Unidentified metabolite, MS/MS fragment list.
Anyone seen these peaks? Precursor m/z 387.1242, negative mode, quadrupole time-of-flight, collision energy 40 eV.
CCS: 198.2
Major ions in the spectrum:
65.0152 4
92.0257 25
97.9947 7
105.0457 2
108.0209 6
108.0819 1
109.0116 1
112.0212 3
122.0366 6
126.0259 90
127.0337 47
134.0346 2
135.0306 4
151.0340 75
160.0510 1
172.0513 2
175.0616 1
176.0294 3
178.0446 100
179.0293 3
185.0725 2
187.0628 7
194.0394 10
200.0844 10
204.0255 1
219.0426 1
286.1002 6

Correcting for [M+HCOO]-, the parent compound comes out at 387.1242 - 44.9982 = 342.1260 Da.
72 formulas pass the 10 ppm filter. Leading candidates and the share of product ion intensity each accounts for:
C16H18N6OS -0.8 ppm, 100%
C13H16F2N6O3 +2.3 ppm, 99%
C15H22N2O5S +3.1 ppm, 100%
C11H13F3N10 -4.9 ppm, 100%
Coverage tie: C16H18N6OS and C11H13F3N10. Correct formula C16H18N6OS, mass error -0.8 ppm, RDBE 11.
MS2 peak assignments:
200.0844 C11H10N3O-, loss of C6H9N3O2S
194.0394 C8H8N3OS-, loss of C9H11N3O2
187.0628 C9H7N4O-, loss of C8H12N2O2S
178.0446 C8H8N3S-, loss of C9H11N3O3
122.0366 C5H4N3O-, loss of C12H15N3O2S
108.0209 C4H2N3O-, loss of C13H17N3O2S
92.0257 C4H2N3-, loss of C13H17N3O3S
65.0152 C3HN2-, loss of C14H18N4O3S
Which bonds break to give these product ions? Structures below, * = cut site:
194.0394 *Cc1csc(-n2cc(C(*)=O)cn2)n1
178.0446 *c1cnn(-c2nc(CC)cs2)c1
122.0366 *CNC(=O)c1cnn(*)c1
108.0209 *NC(=O)c1cnn(*)c1
The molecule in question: N-{2-[3-(but-3-yn-1-yl)-3H-diazirin-3-yl]ethyl}-1-(4-ethyl-1,3-thiazol-2-yl)-1H-pyrazole-4-carboxamide (C16H18N6OS), SMILES c1nn(-c2nc(CC)cs2)cc1C(=O)NCCC1(CCC#C)N=N1.
